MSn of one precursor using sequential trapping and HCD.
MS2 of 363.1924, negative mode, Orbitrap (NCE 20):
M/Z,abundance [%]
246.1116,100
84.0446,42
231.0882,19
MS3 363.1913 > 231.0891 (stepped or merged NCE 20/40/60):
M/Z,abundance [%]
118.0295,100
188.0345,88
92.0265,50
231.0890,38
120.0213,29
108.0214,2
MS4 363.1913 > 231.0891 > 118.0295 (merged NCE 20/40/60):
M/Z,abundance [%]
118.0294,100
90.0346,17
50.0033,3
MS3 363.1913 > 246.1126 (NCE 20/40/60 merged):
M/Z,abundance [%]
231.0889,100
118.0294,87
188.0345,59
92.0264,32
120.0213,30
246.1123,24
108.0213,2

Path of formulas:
C19H27N2O5- -(C6H14NO2)-> C13H13NO3- -(C6H9O2)-> C7H4NO-
C19H27N2O5- -(C5H11NO2)-> C14H16NO3-
ADDUCT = [M-H]-
FORMULA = C19H28N2O5
SMILES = COC(=O)CCCNC(=O)C(CC(C)C)NC(=O)c1ccc(OC)cc1
